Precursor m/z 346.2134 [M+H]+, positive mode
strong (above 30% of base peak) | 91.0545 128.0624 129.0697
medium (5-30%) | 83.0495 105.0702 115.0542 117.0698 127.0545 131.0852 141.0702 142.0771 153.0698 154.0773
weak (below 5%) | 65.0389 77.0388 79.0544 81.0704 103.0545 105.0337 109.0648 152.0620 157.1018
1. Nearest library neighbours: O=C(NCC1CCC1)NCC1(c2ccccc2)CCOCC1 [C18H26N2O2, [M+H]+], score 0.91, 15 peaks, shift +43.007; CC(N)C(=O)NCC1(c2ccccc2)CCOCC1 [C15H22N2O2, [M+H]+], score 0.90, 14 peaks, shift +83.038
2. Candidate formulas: C14H30F3N3OS (-0.1 ppm), C11H29ClFN7O2 (+1.7 ppm), C19H27N3O3 (+2.6 ppm), C9H28FN9O2S (-2.7 ppm), C24H27NO (-9.1 ppm); 27 CHNOPSFCl formulas within 10 ppm
3. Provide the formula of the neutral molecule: C19H27N3O3
4. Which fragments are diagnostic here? 91.0545 = benzyl/tropylium
5. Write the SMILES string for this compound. C1CC(CO)(C(NCc2noc(CCC)n2)c2ccccc2)CCO1
6. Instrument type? Bruker timsTOF Pro 2
7. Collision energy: 60 eV
8. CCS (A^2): 186.8
